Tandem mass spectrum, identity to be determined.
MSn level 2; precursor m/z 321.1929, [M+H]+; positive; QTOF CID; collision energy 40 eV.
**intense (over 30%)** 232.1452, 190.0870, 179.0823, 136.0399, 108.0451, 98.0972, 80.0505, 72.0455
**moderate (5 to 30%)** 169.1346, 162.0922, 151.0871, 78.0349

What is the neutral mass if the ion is [M+H]+? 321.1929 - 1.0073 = 320.1856 Da.
18 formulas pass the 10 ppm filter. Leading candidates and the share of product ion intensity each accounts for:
C9H24N10OS +0.3 ppm, 41%
C16H24N4O3 +2.4 ppm, 72%
C11H25ClN8O +5.1 ppm, 56%
C10H25N8O2P +5.7 ppm, 31%
C9H21FN10O2 +7.3 ppm, 33%
With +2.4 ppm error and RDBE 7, C16H24N4O3 fits the fragments better than the alternatives.
MS2 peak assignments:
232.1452 C13H18N3O+, loss of C3H7NO2
190.0870 C11H12NO2+, loss of C5H13N3O
179.0823 C9H11N2O2+, loss of C7H14N2O
169.1346 C9H17N2O+, loss of C7H8N2O2
136.0399 C7H6NO2+, loss of C9H19N3O
108.0451 C6H6NO+, loss of C10H19N3O2
98.0972 C6H12N+, loss of C10H13N3O3
80.0505 C5H6N+, loss of C11H19N3O3
72.0455 C3H6NO+, loss of C13H19N3O2
The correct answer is N,N,3,3-tetramethyl-4-(1-methyl-2-oxo-1,2-dihydropyridine-4-carbonyl)piperazine-1-carboxamide, C16H24N4O3, SMILES CN(C)C(=O)N1CCN(C(=O)c2ccn(C)c(=O)c2)C(C)(C)C1.
